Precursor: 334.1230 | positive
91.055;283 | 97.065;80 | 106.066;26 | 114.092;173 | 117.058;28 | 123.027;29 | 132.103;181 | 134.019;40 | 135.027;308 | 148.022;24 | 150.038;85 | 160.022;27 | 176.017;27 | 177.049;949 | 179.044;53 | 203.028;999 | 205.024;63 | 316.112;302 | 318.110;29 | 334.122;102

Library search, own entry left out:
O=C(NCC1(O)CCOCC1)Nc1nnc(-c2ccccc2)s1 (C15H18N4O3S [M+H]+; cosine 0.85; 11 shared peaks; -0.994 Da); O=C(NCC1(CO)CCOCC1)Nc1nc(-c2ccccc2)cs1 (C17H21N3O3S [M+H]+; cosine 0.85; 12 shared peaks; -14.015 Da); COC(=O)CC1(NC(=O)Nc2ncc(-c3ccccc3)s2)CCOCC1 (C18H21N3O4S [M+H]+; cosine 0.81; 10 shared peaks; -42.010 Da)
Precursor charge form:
[M+H]+
Formulas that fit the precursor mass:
C9H19N9OS2 (+1.0 ppm), C16H19N3O3S (+3.0 ppm), C13H23ClF3NOS (+4.9 ppm), C13H23N3O3S2 (-7.1 ppm), C11H23ClF2N3O2P (-8.2 ppm); 68 CHNOPSFCl formulas within 10 ppm
Assigned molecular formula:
C16H19N3O3S
What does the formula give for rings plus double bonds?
9
Name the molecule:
1-[(4-hydroxyoxan-4-yl)methyl]-3-(5-phenyl-1,3-thiazol-2-yl)urea
Resolved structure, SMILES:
O=C(NCC1(O)CCOCC1)Nc1ncc(-c2ccccc2)s1
Instrument:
Bruker timsTOF Pro 2
Energy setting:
stepped 20/40/60 eV
CCS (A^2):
180.8
